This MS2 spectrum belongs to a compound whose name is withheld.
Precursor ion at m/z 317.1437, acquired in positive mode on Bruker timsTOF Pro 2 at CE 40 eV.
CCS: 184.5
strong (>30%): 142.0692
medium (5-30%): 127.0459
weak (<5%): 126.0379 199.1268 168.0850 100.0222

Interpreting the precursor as [M+H]+ gives M = 317.1437 - 1.0073, i.e. 316.1364 Da.
There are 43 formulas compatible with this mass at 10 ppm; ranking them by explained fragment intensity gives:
C10H19F3N4O4 +1.8 ppm, 100%
C16H20N4OS +2.0 ppm, 100%
C13H18F2N4O3 +5.5 ppm, 100%
C11H20F4N4S +6.1 ppm, 100%
Fragments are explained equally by C16H20N4OS and C10H19F3N4O4; identified formula C16H20N4OS (+2.0 ppm, RDBE 9).
Consistent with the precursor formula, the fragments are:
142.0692 C7H12NS+, loss of C9H9N3O
127.0459 C6H9NS+, loss of C10H12N3O
We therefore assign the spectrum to Cc1nc(C(C)C)sc1C(C)N(C)C(=O)c1cc(C#N)c[nH]1, a compound of formula C16H20N4OS.
Isomers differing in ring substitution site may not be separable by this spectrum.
